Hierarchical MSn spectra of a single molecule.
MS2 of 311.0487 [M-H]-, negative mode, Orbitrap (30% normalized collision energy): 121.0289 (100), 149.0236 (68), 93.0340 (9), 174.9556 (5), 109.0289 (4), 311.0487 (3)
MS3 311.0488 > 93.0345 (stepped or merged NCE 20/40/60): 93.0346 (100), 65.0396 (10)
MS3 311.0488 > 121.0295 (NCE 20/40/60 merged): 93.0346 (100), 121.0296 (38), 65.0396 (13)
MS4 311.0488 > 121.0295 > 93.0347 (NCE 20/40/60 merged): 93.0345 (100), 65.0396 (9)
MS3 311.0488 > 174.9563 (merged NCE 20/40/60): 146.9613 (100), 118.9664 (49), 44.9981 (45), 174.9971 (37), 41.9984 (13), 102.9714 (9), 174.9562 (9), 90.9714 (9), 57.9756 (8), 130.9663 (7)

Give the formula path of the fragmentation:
C16H11N2O3S- -(C10H6N2O2S)-> C6H5O-
C16H11N2O3S- -(C9H6N2OS)-> C7H5O2- -(CO)-> C6H5O-
FORMULA: C16H12N2O3S
SMILES: O=C(Nc1ccc2ncsc2c1)C1COc2ccccc2O1
